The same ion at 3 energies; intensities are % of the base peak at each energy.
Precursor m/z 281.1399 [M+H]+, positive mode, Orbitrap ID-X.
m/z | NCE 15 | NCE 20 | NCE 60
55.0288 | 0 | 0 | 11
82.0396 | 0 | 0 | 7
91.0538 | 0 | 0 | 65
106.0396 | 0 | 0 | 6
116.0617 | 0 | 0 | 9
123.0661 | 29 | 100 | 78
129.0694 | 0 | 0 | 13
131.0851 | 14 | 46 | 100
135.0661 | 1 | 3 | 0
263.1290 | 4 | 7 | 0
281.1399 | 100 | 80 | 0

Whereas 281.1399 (C16H17N4O+) is the most intense fragment under gentle conditions, 131.0851 (C10H11+) prevails under harsh ones.
fragments	131.0851 C10H11+; 129.0694 C10H9+; 123.0661 C5H7N4+; 91.0538 C7H7+
formula	C16H16N4O
smiles	Cn1cc(C#N)c(NC(=O)C2CCc3ccccc3C2)n1
